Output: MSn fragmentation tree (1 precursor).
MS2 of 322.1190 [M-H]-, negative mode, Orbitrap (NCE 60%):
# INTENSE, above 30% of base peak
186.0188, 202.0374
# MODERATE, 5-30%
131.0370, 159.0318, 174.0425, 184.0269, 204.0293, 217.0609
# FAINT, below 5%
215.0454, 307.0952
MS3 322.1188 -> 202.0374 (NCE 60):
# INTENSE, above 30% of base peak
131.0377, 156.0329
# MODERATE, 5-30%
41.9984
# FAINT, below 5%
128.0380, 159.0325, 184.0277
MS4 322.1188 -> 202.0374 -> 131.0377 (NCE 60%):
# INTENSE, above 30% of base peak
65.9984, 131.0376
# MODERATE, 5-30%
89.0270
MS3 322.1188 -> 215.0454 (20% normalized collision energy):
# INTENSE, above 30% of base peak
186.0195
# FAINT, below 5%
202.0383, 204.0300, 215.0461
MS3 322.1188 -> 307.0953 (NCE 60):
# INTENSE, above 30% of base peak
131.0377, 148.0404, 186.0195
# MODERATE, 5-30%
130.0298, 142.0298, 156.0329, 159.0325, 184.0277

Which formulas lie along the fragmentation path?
C18H16N3O3- -(C8H10N)-> C10H6N2O3- -(C2HNO2)-> C8H5NO-
C18H16N3O3- -(C7H9N)-> C11H7N2O3-
C18H16N3O3- -(CH3)-> C17H13N3O3-
Anyone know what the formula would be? C18H17N3O3. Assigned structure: COc1ccc2c(=O)c(C(=O)NCCc3ccccn3)c[nH]c2c1.
